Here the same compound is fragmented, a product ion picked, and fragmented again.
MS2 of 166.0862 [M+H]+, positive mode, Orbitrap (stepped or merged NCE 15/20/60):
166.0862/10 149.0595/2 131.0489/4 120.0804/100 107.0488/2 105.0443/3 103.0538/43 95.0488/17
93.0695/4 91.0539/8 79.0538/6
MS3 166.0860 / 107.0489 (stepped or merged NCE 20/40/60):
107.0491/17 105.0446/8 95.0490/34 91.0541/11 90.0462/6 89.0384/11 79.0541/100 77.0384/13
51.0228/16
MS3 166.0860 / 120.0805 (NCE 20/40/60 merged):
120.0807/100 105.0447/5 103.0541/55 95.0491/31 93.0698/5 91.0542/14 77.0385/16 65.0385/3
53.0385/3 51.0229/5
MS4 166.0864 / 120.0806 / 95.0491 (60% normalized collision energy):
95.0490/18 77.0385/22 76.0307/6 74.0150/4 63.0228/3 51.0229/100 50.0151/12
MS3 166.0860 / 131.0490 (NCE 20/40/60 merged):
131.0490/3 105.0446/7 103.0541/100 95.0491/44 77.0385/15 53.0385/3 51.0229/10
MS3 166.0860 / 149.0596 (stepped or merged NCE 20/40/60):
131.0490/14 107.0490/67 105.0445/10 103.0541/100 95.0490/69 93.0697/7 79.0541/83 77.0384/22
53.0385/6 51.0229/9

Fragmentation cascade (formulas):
C9H12NO2+, minus C2H5NO gives C7H7O+
C9H12NO2+, minus CH2O2 gives C8H10N+
C9H12NO2+, minus H5NO gives C9H7O+
C9H12NO2+, minus H3N gives C9H9O2+
Empirical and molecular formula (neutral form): C9H11NO2. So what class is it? Amino acids, peptides, and analogues. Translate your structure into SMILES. NC(Cc1ccccc1)C(=O)O. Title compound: L-phenylalanine. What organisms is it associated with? Caenorhabditis elegans, Escherichia coli, Atractylodes lancea, Atractylodes japonica and 25 more.
